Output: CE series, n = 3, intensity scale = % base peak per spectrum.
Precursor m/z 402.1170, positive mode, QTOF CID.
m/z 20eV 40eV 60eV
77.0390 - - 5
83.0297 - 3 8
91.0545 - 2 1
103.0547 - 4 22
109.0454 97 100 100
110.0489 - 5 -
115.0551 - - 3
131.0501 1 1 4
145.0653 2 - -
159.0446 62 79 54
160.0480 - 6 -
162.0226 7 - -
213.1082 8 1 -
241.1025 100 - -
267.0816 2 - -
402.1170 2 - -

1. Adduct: [M+H]+
2. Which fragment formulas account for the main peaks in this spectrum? 109.0454 C7H6F+, 103.0547 C8H7+
3. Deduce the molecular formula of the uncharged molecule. C21H20FNO4S
4. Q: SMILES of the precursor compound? c1(C)c(C(=O)N(Cc2ccccc2F)C2CCS(=O)(=O)C2)oc2ccccc12
